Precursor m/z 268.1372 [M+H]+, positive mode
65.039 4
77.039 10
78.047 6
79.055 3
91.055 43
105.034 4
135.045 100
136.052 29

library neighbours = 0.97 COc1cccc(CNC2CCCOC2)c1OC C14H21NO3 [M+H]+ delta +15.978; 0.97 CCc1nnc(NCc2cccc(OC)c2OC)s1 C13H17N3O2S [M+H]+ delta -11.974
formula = C14H21NO2S
fragments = 136.052 C8H8O2+, 135.045 C8H7O2+, 91.055 C7H7+
diagnostic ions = 91.055 = benzyl/tropylium; 77.039 = phenyl
smiles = COc1cccc(CNC2CCSCC2)c1OC
instrument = Bruker timsTOF Pro 2
collision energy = 60 eV
ccs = 163.6
